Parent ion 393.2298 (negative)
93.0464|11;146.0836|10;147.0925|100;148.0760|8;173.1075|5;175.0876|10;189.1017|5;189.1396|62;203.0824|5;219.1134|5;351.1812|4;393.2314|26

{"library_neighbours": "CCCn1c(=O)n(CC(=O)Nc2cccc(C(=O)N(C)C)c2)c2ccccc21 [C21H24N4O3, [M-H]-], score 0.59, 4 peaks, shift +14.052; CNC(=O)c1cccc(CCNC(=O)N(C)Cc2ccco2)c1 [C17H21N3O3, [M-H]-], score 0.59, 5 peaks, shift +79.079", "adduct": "[M-H]-", "neutral_mass": "394.2369", "formula": "C23H30N4O2", "groups": "amide; benzene ring; pyrazole", "smiles": "CC(C)n1nccc1C12CCC(C1)C2C(=O)NCc1cccc(C(=O)N(C)C)c1", "instrument": "Bruker timsTOF Pro 2", "collision_energy": "40 eV", "ccs": "198.6"}
